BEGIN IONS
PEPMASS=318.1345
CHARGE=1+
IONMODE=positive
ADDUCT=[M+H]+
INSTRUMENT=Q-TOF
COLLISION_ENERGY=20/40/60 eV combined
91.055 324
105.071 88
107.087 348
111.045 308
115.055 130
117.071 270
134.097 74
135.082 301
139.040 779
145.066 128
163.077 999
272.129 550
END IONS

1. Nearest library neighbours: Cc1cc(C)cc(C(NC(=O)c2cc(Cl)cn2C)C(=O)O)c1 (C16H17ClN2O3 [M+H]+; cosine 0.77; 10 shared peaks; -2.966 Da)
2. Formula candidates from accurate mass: C12H22F3NO3S (-0.1 ppm), C18H15N5O (-1.4 ppm), C17H19NO5 (+2.8 ppm), C9H22Cl2FN7 (-8.1 ppm), C12H17F2N5O3 (-8.6 ppm); 40 CHNOPSFCl formulas within 10 ppm
3. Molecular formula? C17H19NO5
4. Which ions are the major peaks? 272.129 C16H18NO3+; 163.077 C10H11O2+; 139.040 C7H7O3+; 135.082 C9H11O+; 117.071 C9H9+; 111.045 C6H7O2+; 107.087 C8H11+; 91.055 C7H7+
5. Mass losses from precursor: CH2O2 (formic acid (or H2O + CO)) to 272.129
6. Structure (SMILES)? COCc1ccc(C(=O)NC(C(=O)O)c2cccc(C)c2C)o1
